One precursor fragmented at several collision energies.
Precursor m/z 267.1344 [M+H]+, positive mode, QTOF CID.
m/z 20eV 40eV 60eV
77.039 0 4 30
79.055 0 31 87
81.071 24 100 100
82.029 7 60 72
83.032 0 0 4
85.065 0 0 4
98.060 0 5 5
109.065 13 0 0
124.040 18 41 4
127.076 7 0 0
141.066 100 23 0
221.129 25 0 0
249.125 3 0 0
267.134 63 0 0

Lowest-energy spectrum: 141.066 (C6H9N2O2+) on top. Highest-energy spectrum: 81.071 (C6H9+) on top.
1. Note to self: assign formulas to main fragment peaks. 221.129 C12H17N2O2+, 141.066 C6H9N2O2+, 124.040 C6H6NO2+, 109.065 C7H9O+, 82.029 C4H4NO+, 81.071 C6H9+, 79.055 C6H7+, 77.039 C6H5+
2. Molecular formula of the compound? C13H18N2O4
3. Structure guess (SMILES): Cc1noc(C)c1C(=O)NC1CCC(C(=O)O)CC1
